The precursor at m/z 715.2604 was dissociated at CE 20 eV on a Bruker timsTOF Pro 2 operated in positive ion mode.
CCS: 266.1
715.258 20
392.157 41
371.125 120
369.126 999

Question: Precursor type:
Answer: [2M+Na]+
Question: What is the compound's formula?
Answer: C18H22N2O3S
Question: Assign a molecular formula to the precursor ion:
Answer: C36H44N4NaO6S2+
